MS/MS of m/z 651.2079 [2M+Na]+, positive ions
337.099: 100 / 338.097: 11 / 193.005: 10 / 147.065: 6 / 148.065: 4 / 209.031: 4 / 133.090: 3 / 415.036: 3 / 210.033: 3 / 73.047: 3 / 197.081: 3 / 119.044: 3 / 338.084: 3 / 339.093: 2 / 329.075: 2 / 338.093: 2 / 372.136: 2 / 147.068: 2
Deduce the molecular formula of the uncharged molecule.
C17H18N2O2S
Resolved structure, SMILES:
NC(=O)c1csc(C(=O)NC2(c3ccccc3)CCCC2)c1
So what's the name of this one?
N2-(1-phenylcyclopentyl)thiophene-2,4-dicarboxamide
Which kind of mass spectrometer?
Bruker timsTOF Pro 2
Energy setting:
60 eV
Collision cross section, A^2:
234.4
